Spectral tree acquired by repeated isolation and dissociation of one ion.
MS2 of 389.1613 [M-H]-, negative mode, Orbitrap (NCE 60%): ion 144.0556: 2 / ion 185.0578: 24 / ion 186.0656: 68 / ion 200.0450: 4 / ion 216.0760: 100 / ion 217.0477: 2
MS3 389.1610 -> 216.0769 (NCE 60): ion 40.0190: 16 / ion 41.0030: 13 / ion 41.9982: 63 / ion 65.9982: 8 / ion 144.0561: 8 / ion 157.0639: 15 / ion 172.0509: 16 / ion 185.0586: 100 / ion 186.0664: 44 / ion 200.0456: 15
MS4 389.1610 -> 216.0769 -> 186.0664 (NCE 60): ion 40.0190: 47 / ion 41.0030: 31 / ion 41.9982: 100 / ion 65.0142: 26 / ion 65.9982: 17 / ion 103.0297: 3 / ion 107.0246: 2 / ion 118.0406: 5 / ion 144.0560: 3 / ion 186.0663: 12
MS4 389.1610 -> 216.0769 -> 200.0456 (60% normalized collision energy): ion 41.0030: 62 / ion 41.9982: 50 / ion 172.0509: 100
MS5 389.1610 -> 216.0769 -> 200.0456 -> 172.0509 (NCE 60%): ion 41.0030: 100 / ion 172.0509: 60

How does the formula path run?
C22H21N4O3- -(C11H11NO)-> C11H10N3O2- -(CH2O)-> C10H8N3O-
C22H21N4O3- -(C11H11NO)-> C11H10N3O2- -(CH4)-> C10H6N3O2- -(CO)-> C9H6N3O-
{"formula": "C22H22N4O3", "smiles": "n1(CC(=O)Nc2ccc3c(c2)CCC3)c(-c2ccncc2)nc(COC)cc1=O"}
